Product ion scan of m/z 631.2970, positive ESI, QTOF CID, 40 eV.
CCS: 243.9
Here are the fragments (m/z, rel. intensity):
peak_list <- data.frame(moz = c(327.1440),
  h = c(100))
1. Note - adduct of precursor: [2M+Na]+
2. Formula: C15H20N4O3
